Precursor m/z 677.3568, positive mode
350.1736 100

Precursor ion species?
[2M+Na]+
Molecular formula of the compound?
C20H25NO3
MS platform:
Bruker timsTOF Pro 2
Collision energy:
60 eV
Collision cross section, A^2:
256.9
